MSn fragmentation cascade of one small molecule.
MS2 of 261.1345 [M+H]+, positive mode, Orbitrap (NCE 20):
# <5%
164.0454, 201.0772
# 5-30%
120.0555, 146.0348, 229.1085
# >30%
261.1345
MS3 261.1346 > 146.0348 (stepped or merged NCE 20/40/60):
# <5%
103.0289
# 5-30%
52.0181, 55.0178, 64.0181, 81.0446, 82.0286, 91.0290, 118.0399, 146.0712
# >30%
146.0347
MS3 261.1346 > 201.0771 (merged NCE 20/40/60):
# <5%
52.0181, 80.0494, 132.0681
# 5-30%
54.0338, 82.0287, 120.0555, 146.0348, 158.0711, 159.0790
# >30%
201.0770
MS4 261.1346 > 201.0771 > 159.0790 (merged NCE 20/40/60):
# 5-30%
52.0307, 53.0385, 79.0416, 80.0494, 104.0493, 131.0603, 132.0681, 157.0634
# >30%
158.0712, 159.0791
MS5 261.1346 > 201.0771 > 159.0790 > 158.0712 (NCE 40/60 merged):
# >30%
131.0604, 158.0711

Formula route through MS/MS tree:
C13H17N4O2+ -(C6H13NO)-> C7H4N3O+
C13H17N4O2+ -(C3H8O)-> C10H9N4O+ -(CNO)-> C9H9N3+ -(H)-> C9H8N3+
- Formula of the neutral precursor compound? C13H16N4O2
- Deduced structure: c1(C(=O)NCC2(OC)CCC2)cnc2cccnn12
